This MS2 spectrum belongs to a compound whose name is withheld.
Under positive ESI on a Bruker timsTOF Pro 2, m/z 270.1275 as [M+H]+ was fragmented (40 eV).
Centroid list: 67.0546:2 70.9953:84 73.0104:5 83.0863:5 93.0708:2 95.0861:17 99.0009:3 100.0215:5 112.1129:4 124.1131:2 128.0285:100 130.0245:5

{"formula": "C12H19N3O2S", "rdbe": "5", "smiles": "COC(=O)C1(CNCc2csnn2)CCCCC1"}
